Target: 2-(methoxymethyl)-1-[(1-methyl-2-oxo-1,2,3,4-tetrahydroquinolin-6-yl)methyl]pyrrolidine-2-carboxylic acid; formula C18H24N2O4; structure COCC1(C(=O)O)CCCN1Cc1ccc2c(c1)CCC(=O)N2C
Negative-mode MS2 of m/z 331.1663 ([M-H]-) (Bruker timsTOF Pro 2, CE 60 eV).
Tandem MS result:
80.050 (49, C5H6N-), 145.053 (39, C9H7NO-), 158.061 (47, C10H8NO-), 159.069 (85, C10H9NO-), 160.077 (100, C10H10NO-), 171.056 (91, C10H7N2O-), 211.087 (39, C13H11N2O-), 239.119 (58, C15H15N2O-)
CCS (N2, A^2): 188.2
